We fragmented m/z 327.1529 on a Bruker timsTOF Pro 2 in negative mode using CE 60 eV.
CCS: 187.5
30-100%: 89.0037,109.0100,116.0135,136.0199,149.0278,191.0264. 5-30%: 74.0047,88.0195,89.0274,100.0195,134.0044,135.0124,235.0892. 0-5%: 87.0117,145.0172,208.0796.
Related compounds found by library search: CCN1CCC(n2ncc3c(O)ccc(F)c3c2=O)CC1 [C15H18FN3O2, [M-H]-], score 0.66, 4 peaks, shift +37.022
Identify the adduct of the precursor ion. [M-H]-
Identify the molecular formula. C16H22F2N2O3
Main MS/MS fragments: 235.0892 C12H12FN2O2-, 191.0264 C9H4FN2O2-, 149.0278 C8H4FNO-, 136.0199 C7H3FNO-, 135.0124 C7H2FNO-, 134.0044 C7HFNO-
Structural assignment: CC(C)CNC(=O)c1cc(F)c(NC(=O)COC(C)C)c(F)c1
What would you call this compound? 3,5-difluoro-N-(2-methylpropyl)-4-[2-(propan-2-yloxy)acetamido]benzamide
